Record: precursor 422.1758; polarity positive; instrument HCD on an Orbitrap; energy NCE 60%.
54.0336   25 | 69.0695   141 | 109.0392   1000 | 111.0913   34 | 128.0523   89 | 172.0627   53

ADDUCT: [M+H]+
NEUTRAL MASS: 421.1685
CANDIDATE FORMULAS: C21H23N7OS (+0.1 ppm), C26H25F2NS (+2.2 ppm), C16H27N3O10 (-2.7 ppm), C12H31N5O7S2 (+4.8 ppm); 73 CHNOPSFCl formulas within 5 ppm
FORMULA: C21H23N7OS
RDBE: 14
GROUPS: amide, benzene ring, piperidine, imidazole, pyrazole
SMILES: Cc1cccc(-c2nc3sc(N4CCCCC4)nn3c2NC(=O)c2ccnn2C)c1
